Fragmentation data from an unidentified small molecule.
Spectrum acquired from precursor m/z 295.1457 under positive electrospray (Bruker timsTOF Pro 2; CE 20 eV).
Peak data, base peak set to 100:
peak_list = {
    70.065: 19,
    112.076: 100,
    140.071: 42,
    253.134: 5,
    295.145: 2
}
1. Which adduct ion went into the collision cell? [M+H]+
2. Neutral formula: C15H19FN2O3
3. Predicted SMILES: C(CNC(=O)C1CCCN1C(C)=O)Oc1cccc(F)c1
